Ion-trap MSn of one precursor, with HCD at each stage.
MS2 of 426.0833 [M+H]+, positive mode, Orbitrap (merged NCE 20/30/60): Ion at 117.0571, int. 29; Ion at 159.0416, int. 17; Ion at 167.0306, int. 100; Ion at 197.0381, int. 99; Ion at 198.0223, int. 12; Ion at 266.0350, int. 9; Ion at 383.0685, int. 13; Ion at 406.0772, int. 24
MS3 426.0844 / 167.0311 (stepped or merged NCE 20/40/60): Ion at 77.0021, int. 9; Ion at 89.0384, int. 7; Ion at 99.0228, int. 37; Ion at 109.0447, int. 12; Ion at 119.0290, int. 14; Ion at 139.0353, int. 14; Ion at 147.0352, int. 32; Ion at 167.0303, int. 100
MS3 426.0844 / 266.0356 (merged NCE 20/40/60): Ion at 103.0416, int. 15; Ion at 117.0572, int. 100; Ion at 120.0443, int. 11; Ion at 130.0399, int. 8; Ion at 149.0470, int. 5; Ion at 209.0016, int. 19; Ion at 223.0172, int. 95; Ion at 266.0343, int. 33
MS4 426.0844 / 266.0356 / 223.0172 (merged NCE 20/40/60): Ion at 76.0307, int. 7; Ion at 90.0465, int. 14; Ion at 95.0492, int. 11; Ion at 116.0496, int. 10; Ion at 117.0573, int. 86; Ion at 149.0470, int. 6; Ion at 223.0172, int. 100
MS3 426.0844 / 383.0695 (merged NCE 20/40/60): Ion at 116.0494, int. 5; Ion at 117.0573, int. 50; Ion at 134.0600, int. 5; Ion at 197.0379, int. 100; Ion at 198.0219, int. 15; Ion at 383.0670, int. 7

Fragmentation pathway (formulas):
C17H15F3N5O3S+, minus HN3 gives C17H14F3N2O3S+
Q: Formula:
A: C17H14F3N5O3S
Q: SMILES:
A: Cn1nnnc1-c1cccc(S(=O)(=O)NC(=O)Cc2ccc(C(F)(F)F)cc2)c1
